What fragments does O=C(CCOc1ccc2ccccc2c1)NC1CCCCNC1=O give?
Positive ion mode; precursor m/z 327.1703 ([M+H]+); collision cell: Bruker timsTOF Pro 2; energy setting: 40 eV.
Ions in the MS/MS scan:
84.0811=1.00;111.0918=0.03
112.0762=0.04;127.0551=0.17
129.0708=0.22;129.1031=0.32
157.0655=0.45;199.0767=0.10
Ion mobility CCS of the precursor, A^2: 179.4
